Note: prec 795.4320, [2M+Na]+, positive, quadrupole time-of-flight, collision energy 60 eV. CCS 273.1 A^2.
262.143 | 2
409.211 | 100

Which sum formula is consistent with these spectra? C22H30N2O4
Annotated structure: c1(C(CNC(=O)C2CCC(NC(=O)C3CCCC3)CC2)C(=O)O)ccccc1
Record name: 3-[(4-cyclopentaneamidocyclohexyl)formamido]-2-phenylpropanoic acid
